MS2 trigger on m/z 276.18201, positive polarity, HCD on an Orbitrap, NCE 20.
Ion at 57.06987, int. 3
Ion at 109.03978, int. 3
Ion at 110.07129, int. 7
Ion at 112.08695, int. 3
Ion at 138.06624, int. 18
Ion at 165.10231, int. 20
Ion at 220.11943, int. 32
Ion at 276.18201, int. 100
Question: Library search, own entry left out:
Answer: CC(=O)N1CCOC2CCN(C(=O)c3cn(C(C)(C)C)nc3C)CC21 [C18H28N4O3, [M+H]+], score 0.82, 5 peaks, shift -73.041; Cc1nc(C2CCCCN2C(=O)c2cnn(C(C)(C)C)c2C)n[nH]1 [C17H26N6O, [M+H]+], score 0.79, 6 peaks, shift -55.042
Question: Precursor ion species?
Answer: [M+H]+
Question: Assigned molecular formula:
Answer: C14H21N5O
Question: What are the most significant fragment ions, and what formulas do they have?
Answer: 220.11943 C10H14N5O+; 165.10231 C9H13N2O+; 138.06624 C6H8N3O+; 110.07129 C5H8N3+
Question: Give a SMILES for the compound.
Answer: Cc1c(C(=O)N(C)c2cnn(C)c2)cnn1CC(C)C
